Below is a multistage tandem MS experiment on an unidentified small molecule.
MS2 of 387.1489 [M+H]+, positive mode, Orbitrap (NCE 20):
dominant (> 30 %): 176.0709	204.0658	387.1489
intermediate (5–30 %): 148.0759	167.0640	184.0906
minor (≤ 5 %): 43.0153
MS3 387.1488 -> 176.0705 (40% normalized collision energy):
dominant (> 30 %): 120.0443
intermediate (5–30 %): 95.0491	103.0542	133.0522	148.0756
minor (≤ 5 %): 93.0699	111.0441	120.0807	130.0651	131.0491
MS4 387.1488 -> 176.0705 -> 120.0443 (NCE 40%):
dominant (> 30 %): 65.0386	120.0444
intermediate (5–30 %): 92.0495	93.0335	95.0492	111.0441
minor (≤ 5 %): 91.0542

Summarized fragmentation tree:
C19H23N4O3S+ -(C9H13N3OS)-> C10H10NO2+ -(C3H4O)-> C7H6NO+
{"formula": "C19H22N4O3S", "smiles": "CC1Oc2ccccc2N(CC(=O)NC2CCN(c3nccs3)CC2)C1=O"}
